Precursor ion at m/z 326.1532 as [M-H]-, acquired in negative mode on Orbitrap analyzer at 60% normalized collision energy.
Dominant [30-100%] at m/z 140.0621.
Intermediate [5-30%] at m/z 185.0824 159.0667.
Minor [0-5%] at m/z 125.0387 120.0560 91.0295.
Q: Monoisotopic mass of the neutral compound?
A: 327.1608
Q: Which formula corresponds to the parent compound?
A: C16H18FN7
Q: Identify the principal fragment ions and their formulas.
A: 185.0824 C10H9N4-, 91.0295 C5H3N2-
Q: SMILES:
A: n1cnc(N2CCN(c3ncnc(CC)c3F)CC2)c2[nH]ccc12
